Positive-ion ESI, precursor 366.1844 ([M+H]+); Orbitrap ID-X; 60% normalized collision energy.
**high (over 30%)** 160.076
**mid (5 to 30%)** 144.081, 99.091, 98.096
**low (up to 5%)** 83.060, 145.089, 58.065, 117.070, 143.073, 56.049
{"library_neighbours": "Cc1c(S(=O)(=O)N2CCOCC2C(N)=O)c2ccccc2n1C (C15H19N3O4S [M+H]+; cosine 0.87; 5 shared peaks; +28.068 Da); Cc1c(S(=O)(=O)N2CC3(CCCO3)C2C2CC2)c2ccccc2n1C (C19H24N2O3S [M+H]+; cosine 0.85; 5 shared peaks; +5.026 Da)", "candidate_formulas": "C18H27N3O3S (-0.5 ppm), C17H29ClFNO4 (+0.6 ppm), C15H28FN3O4S (-3.6 ppm); 25 CHNOPSFCl formulas within 5 ppm", "formula": "C18H27N3O3S", "fragments": "145.089 C10H11N+, 144.081 C10H10N+, 99.091 C5H11N2+, 98.096 C6H12N+, 83.060 C4H7N2+", "groups": "alcohol, tertiary amine, sulfonamide, benzene ring, indole, piperazine", "smiles": "Cc1c(S(=O)(=O)N2CCN(CC(C)(C)O)CC2)c2ccccc2n1C"}
